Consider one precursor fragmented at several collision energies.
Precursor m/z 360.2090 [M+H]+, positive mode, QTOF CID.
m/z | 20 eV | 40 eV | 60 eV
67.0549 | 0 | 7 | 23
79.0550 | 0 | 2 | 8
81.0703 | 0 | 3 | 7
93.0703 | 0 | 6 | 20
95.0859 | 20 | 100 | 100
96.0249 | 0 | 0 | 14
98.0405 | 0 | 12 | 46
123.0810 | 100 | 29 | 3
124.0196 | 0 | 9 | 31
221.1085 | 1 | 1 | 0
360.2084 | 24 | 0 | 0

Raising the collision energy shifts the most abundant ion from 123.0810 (C8H11O+) to 95.0859 (C7H11+).
Label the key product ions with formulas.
124.0196 C6H3FNO+; 123.0810 C8H11O+; 98.0405 C5H5FN+; 96.0249 C5H3FN+; 95.0859 C7H11+; 93.0703 C7H9+; 67.0549 C5H7+
Assigned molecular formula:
C20H26FN3O2
Enter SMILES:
CC1CC(NC(=O)C23CCCCC2C3)CCN1C(=O)c1ccncc1F
